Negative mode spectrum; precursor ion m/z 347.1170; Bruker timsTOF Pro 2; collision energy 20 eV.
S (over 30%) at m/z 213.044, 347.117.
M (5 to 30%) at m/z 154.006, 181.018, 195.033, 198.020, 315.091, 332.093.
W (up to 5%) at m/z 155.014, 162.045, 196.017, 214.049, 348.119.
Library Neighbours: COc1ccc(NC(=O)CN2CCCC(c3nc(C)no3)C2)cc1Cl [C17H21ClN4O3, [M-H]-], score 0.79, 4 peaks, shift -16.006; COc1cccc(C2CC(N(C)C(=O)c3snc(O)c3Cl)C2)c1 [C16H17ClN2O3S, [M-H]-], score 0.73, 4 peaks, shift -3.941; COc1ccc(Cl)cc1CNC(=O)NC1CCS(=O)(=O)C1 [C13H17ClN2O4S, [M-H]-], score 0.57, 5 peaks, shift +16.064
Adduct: [M-H]-
Neutral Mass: 348.1241
Formula: C18H21ClN2O3
Neutral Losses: CH3 (a methyl radical) to 332.093, CH4O (methanol) to 315.091
Groups: amide; methoxy; aniline nitrogen; benzene ring; aryl chloride
Smiles: COc1ccc(CCNC(=O)CNc2cc(Cl)ccc2OC)cc1
Name: 2-[(5-chloro-2-methoxyphenyl)amino]-N-[2-(4-methoxyphenyl)ethyl]acetamide
